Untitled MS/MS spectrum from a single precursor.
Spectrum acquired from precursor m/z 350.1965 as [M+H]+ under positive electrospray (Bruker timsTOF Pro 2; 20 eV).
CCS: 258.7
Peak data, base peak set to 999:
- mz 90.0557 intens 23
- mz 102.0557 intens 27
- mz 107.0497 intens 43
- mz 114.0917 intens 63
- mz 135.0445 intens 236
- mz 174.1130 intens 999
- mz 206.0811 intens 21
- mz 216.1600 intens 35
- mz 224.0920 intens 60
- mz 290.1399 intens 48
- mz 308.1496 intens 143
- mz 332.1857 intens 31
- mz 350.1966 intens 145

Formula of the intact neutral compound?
C19H27NO5
Functional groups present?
carboxylic acid; amide; benzene ring
Propose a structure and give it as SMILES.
O=C(Cc1ccccc1OC(C)C)N(CCC(=O)O)C1CCOCC1
Which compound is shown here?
3-[N-(oxan-4-yl)-2-[2-(propan-2-yloxy)phenyl]acetamido]propanoic acid
